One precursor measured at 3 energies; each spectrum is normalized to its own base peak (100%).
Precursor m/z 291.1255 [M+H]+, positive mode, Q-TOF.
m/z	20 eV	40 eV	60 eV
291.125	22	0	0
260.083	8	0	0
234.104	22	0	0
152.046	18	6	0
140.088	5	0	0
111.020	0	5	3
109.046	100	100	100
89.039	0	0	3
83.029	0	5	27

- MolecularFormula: C14H15FN4O2
- Top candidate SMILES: COc1cc(NC(=O)N(C)Cc2ccc(F)cc2)ncn1
